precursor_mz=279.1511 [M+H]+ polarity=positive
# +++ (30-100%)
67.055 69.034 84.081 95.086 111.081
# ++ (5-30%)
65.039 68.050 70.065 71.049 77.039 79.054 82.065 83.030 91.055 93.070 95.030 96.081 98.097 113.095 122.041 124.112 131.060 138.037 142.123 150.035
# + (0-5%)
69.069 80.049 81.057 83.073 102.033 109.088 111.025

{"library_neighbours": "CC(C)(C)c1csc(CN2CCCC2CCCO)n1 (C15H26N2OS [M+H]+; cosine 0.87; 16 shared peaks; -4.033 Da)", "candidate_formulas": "C15H19FN2O2 (+2.8 ppm), C14H24ClFO2 (-3.8 ppm), C15H22N2OS (-5.3 ppm); 14 CHNOPSFCl formulas within 10 ppm", "formula": "C15H19FN2O2", "fragments": "111.081 C7H11O+, 95.086 C7H11+, 84.081 C5H10N+, 69.034 C4H5O+, 67.055 C5H7+", "smiles": "OCCCC1CCCN1Cc1nc2ccc(F)cc2o1", "name": "3-{1-[(6-fluoro-1,3-benzoxazol-2-yl)methyl]pyrrolidin-2-yl}propan-1-ol", "instrument": "Bruker timsTOF Pro 2", "collision_energy": "60 eV", "ccs": "163.2"}
